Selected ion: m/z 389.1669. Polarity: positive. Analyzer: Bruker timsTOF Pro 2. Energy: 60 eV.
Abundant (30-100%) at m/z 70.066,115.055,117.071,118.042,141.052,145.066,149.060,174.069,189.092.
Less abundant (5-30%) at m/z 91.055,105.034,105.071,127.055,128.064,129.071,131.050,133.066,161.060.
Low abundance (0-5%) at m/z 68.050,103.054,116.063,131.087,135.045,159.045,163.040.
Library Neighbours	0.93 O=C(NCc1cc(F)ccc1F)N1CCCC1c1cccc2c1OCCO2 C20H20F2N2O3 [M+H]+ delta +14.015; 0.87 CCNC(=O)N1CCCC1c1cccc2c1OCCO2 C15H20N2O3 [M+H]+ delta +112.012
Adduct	[M+H]+
Neutral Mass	388.1598
Candidate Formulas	C21H22F2N2O3 (-0.6 ppm), C24H24N2OS (-3.4 ppm), C13H21FN8O5 (-5.8 ppm); 111 CHNOPSFCl formulas within 10 ppm
Formula	C21H22F2N2O3
Fragments	149.060 C9H9O2+; 141.052 C8H7F2+; 131.050 C9H7O+; 105.034 C7H5O+; 70.066 C4H8N+
Diagnostic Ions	70.066 = pyrrolinium (proline/pyrrolidine immonium)
Smiles	O=C(NCc1ccc(C(F)F)cc1)N1CCCC1c1cccc2c1OCCO2
